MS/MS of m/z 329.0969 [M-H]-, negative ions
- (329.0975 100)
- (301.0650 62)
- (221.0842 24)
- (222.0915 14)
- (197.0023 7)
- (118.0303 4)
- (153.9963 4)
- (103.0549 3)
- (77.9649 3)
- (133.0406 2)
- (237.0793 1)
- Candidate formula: C17H18N2O3S
- Annotate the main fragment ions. 301.0650 C15H13N2O3S-; 222.0915 C15H12NO-; 221.0842 C15H11NO-
- Resolved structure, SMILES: NS(=O)(=O)c1ccc(NC(=O)c2ccc(C3CCC3)cc2)cc1
- Which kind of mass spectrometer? Bruker timsTOF Pro 2
- Which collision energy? 20/40/60 eV combined
- CCS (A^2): 187.5
